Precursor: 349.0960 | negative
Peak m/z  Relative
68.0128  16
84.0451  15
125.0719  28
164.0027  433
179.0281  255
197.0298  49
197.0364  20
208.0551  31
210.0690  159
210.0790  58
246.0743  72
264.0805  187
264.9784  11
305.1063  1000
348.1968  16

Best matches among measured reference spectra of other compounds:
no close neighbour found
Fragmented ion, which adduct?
[M-H]-
Uncharged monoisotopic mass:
350.1033
Neutral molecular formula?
C17H19ClN2O4
Assign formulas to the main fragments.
305.1063 C16H18ClN2O2-; 210.0790 C10H12NO4-; 210.0690 C11H13ClNO-; 179.0281 C10H8ClO-; 164.0027 C9H5ClO-
Proposed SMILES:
Cc1noc(C)c1N(C)C(=O)CC(C)(C(=O)O)c1ccc(Cl)cc1
MS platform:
Bruker timsTOF Pro 2
Energy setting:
stepped 20/40/60 eV
Collision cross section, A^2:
279.1
